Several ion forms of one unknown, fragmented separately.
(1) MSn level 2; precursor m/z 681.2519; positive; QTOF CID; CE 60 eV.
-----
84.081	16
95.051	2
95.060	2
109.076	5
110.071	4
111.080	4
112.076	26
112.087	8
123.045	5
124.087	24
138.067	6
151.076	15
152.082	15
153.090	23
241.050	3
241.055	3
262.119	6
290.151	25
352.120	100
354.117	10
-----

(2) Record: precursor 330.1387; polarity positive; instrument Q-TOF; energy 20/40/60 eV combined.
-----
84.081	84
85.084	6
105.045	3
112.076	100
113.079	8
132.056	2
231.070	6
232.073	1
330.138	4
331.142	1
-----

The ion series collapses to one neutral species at 329.1313 from 681.2519 as [2M+Na]+, 329.1314 from 330.1387 as [M+H]+.
- Molecular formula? C16H19N5OS
- Main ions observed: from the [2M+Na]+ precursor, 352.120 C16H19N5NaOS+; 112.076 C6H10NO+; 110.071 C5H8N3+; 84.081 C5H10N+
- Translate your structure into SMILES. C(C=C)n1c(SCN2CCCCC2=O)nnc1-c1cccnc1
